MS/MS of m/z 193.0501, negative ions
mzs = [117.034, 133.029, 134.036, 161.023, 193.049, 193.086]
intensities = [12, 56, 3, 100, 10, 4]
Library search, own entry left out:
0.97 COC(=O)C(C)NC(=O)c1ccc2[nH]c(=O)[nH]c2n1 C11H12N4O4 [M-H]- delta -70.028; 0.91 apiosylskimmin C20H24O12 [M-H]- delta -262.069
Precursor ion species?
[M-H]-
Which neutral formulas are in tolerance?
C8H12F2OS (-1.6 ppm), C5H11ClN4O2 (+1.7 ppm), C10H10O4 (-2.7 ppm), C11H11FS (+4.3 ppm)
Provide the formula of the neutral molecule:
C10H10O4
Determine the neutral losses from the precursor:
CH4O (methanol) to 161.023
Q: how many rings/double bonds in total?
6
SMILES:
COC(=O)C=Cc1cc(O)ccc1O
What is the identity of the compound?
Methyl 2,5-dihydroxycinnamate
From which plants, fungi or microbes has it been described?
Murraya paniculata, Azadirachta indica
Instrument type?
Orbitrap ID-X
CE:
NCE 30
